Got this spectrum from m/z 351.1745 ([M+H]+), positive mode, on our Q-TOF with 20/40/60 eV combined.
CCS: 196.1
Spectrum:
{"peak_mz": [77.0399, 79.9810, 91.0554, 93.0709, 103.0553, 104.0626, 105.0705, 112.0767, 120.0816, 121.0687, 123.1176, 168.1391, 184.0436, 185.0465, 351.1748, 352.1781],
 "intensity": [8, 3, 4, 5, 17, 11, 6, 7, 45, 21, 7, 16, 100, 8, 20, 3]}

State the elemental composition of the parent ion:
C18H27N2O3S+
Which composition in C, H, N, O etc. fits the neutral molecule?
C18H26N2O3S
Functional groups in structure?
amide, sulfonamide, benzene ring
Structure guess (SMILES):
CC(C)=CC1C(C(=O)NC(C)c2ccc(S(N)(=O)=O)cc2)C1(C)C
